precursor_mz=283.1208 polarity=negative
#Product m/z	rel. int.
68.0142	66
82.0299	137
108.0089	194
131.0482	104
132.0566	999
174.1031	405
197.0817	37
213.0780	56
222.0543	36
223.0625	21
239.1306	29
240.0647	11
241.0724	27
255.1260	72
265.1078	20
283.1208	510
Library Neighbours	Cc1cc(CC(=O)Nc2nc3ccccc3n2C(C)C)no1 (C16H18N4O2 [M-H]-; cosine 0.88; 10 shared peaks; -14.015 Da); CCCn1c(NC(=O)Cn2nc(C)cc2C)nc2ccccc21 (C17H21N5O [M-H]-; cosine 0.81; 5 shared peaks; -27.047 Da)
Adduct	[M-H]-
Candidate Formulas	C15H16N4O2 (+2.6 ppm), C11H21FO7 (+3.3 ppm), C11H24O6S (-4.5 ppm), C12H20N4O2S (-9.2 ppm); 25 CHNOPSFCl formulas within 10 ppm
Formula	C15H16N4O2
Smiles	CC(C)n1c(NC(=O)Cc2ccon2)nc2ccccc21
Instrument	Bruker timsTOF Pro 2
Collision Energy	stepped 20/40/60 eV
Ccs	169.2
